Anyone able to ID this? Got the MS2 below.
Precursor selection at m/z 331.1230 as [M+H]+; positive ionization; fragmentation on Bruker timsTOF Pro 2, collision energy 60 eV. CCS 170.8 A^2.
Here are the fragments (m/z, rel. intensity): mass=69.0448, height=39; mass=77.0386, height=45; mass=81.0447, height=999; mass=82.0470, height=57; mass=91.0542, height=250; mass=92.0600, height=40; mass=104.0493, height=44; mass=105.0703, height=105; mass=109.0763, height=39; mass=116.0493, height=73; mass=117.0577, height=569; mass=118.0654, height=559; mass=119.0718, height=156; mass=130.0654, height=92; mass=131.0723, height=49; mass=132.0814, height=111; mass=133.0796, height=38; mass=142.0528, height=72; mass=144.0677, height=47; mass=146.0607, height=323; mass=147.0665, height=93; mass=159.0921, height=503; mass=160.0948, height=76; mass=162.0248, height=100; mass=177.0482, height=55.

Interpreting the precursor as [M+H]+ gives M = 331.1230 - 1.0073, i.e. 330.1157 Da.
67 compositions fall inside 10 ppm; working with C16H18N4O2S (+2.0 ppm; RDBE 10).
How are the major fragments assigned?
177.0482 C9H9N2S+, loss of C7H10N2O2
162.0248 C8H6N2S+, loss of C8H13N2O2
159.0921 C10H11N2+, loss of C6H8N2O2S
144.0677 C9H8N2+, loss of C7H11N2O2S
142.0528 C9H6N2+, loss of C7H13N2O2S
91.0542 C7H7+, loss of C9H12N4O2S
81.0447 C4H5N2+, loss of C12H14N2O2S
Substructure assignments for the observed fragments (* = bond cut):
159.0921 *c1nccn1-c1cccc(C)c1
144.0677 *c1cccc(-n2ccnc2*)c1
142.0528 *c1cccc(-n2ccnc2*)c1
91.0542 *c1cccc(C)c1
Structure: Cc1cccc(-n2ccnc2S(=O)(=O)CCCc2cn[nH]c2)c1 (C16H18N4O2S).
